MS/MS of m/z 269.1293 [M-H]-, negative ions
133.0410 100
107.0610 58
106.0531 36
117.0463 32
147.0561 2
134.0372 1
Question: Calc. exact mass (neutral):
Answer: 270.1368
Question: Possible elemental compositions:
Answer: C16H18N2O2 (-0.9 ppm), C10H24Cl2N4 (-4.5 ppm), C9H23FN4S2 (+6.5 ppm); 21 CHNOPSFCl formulas within 10 ppm
Question: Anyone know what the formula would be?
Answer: C16H18N2O2
Question: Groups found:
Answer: amide; alcohol; aniline nitrogen; benzene ring
Question: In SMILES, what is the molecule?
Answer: Cc1ccccc1CNc1ccccc1NC(=O)CO
Question: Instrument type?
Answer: Bruker timsTOF Pro 2
Question: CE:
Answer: 40 eV
Question: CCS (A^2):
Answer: 177.1
